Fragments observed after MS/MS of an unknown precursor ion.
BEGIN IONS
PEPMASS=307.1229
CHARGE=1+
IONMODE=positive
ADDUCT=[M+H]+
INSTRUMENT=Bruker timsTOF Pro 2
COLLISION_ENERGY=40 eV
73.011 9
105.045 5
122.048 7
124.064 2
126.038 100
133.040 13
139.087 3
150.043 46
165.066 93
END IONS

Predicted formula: C14H18N4O2S
Molecular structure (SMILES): COc1ccc(NC(=O)NC(C)c2ncc(C)s2)c(C)n1
Record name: 1-(6-methoxy-2-methylpyridin-3-yl)-3-[1-(5-methyl-1,3-thiazol-2-yl)ethyl]urea
